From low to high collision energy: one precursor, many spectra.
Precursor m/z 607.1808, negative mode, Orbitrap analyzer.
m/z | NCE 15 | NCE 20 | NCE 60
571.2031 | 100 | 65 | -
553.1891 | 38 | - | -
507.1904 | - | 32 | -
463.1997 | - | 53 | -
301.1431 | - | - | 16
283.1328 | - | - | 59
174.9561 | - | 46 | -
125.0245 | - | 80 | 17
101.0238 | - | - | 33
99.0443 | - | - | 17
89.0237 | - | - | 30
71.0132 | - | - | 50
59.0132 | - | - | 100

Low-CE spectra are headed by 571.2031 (C26H35O14-); high-CE spectra are headed by 59.0132 (C2H3O2-).
1. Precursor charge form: [M+Cl]-
2. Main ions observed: 571.2031 C26H35O14-; 507.1904 C25H31O11-; 463.1997 C24H31O9-; 125.0245 C6H5O3-; 101.0238 C4H5O3-; 99.0443 C5H7O2-; 89.0237 C3H5O3-; 71.0132 C3H3O2-
3. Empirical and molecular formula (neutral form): C26H36O14
4. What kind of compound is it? Prenol lipids
5. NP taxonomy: Terpenoids > Triterpenoids > Quassinoids
6. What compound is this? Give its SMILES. C=C1C(O)C2(O)OCC34C(CC5C(C)=CC(OC6OC(CO)C(O)C(O)C6O)C(O)C5(C)C23)OC(=O)C(O)C14O
7. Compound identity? Eurycomanol 2-O-
8. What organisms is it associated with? Eurycoma longifolia
